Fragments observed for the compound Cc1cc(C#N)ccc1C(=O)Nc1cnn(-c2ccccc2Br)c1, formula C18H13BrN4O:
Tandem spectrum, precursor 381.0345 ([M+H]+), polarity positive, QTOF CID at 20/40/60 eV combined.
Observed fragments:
n  m/z  Height (%)  Annotation
1  89.039  19  C7H5+
2  116.050  60  C8H6N+
3  144.045  100  C9H6NO+
4  381.035  65  C18H14BrN4O+
